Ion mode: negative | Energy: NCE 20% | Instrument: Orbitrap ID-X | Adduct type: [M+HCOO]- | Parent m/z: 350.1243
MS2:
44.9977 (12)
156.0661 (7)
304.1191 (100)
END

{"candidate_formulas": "C16H19NO5 (-0.7 ppm), C10H20N5O4P (+2.6 ppm), C11H19F4NO4 (+3.5 ppm), C17H23NS2 (-3.6 ppm), C9H16FN7O4 (+4.3 ppm); 16 CHNOPSFCl formulas within 5 ppm", "formula": "C16H19NO5", "neutral_losses": "CH2O2 (formic acid from the adduct) to 304.1191", "groups": "amide; alcohol; methoxy; benzene ring; furan", "smiles": "COc1cccc2cc(C(=O)NCC3(O)CCOCC3)oc12"}
